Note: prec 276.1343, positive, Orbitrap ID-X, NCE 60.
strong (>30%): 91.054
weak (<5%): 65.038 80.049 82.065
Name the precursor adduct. [M+H]+. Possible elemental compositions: C14H17N3O3 (+0.1 ppm), C12H19F2N3S (+0.9 ppm), C6H19ClFN7O2 (-0.9 ppm), C9H18ClN7O (+3.2 ppm), C9H20F3N3OS (-3.3 ppm); 10 CHNOPSFCl formulas within 5 ppm. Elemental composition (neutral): C14H17N3O3. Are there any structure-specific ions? 91.054 = benzyl/tropylium. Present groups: amide; urea; benzene ring; piperidine. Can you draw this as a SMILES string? NC(=O)C1CCC2CN1C(=O)N2OCc1ccccc1.
